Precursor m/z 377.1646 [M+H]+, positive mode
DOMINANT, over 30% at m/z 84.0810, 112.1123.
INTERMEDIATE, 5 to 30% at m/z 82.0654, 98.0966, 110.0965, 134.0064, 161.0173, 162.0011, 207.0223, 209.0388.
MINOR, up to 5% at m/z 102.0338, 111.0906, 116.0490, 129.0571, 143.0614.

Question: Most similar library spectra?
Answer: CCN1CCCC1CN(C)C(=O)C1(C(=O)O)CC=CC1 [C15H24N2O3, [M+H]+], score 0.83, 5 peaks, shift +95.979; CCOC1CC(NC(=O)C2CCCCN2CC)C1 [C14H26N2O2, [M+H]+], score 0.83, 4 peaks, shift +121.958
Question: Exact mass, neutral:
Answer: 376.1569
Question: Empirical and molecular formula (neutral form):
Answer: C18H24N4O3S
Question: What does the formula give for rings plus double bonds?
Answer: 9
Question: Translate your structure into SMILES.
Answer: CCN1CCCC1CN(C)C(=O)c1nccc2c(S(N)(=O)=O)cccc12
Question: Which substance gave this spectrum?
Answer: N-[(1-ethylpyrrolidin-2-yl)methyl]-N-methyl-5-sulfamoylisoquinoline-1-carboxamide
Question: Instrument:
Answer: Bruker timsTOF Pro 2
Question: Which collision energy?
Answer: 60 eV
Question: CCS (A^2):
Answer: 192.4
